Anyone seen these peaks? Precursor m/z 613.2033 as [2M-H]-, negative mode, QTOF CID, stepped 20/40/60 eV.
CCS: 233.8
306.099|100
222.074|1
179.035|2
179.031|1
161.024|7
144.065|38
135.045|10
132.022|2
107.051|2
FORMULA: C15H17NO6
RDBE: 8
GROUPS: carboxylic acid; amide; benzene ring; morpholine
NAME: 2-{4-[2-(1,3-dioxaindan-5-yl)acetyl]morpholin-2-yl}acetic acid
SMILES: O=C(O)CC1CN(C(=O)Cc2ccc3c(c2)OCO3)CCO1
